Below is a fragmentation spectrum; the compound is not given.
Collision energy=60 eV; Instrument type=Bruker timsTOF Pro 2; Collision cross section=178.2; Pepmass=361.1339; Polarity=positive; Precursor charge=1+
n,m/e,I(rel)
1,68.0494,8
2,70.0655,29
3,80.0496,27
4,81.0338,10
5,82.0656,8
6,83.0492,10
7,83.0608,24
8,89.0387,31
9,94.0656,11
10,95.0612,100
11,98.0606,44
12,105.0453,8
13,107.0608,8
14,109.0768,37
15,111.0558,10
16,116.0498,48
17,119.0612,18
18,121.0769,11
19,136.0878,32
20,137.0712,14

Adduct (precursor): [M+H]+. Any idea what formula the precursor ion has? C17H21N4O3S+. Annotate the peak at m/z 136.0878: C7H10N3+. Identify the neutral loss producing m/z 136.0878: C10H11NO3S. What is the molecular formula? C17H20N4O3S. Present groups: nitrile, sulfonamide, benzene ring, pyrazole. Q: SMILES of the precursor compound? c1(C2OCCCC2NS(=O)(=O)c2cccc(C)c2C#N)cnn(C)c1.
